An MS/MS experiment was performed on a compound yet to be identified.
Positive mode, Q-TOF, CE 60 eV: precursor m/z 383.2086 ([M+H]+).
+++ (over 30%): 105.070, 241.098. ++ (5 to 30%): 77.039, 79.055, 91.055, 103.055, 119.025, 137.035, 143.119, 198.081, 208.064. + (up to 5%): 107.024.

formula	C21H26N4O3
smiles	c1c(Oc2ccc(NC(=O)N3CCN4CCOCC4C3)cn2)ccc(C)c1C
